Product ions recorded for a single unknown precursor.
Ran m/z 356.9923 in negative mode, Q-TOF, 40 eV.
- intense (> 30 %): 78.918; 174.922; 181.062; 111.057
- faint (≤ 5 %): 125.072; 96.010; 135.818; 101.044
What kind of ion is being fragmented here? [M-H]-. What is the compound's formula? C13H15BrN2O3S. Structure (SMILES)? Cc1csc(C(=O)NC2CC(=O)N(C(C)C)C2=O)c1Br. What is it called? 3-bromo-N-[2,5-dioxo-1-(propan-2-yl)pyrrolidin-3-yl]-4-methylthiophene-2-carboxamide.
